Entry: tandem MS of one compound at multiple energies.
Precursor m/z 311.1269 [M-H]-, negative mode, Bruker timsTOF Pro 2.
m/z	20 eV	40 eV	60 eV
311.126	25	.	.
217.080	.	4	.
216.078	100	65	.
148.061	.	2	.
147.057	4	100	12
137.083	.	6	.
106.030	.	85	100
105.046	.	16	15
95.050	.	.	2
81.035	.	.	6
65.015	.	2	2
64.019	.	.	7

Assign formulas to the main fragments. 216.078 C11H10N3O2-; 147.057 C8H7N2O-; 105.046 C6H5N2-. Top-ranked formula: C15H16N6O2. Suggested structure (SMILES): c1(C)nnc2n1CCN(C(=O)c1cc(-c3ccc(C)o3)n[nH]1)C2. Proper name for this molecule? 5-{3-methyl-5H,6H,7H,8H-[1,2,4]triazolo[4,3-a]pyrazine-7-carbonyl}-3-(5-methylfuran-2-yl)-1H-pyrazole.
